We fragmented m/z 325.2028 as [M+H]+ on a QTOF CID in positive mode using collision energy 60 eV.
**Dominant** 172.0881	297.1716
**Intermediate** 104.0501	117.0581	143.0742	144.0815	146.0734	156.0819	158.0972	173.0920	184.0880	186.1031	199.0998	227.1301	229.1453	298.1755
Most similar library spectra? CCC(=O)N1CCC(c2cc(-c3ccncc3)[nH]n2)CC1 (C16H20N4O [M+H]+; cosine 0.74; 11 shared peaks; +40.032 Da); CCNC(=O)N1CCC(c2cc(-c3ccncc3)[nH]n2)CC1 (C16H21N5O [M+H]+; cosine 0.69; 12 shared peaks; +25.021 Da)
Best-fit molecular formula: C19H24N4O
Any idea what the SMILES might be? CC1(C(=O)N2CCC(c3cc(-c4ccncc4)[nH]n3)CC2)CCC1
